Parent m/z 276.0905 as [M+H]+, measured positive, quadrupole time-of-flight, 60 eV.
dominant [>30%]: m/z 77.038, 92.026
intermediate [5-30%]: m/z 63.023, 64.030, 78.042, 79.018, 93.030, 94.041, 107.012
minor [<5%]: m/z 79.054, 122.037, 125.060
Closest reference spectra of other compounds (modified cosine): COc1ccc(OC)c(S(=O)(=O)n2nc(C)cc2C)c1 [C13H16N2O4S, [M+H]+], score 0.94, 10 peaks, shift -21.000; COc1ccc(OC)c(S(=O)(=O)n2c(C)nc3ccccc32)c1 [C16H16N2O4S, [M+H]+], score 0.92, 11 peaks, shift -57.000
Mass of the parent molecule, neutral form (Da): 275.0827
MolecularFormula: C11H17NO5S
Q: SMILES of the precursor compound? COc1ccc(OC)c(S(=O)(=O)NCCCO)c1
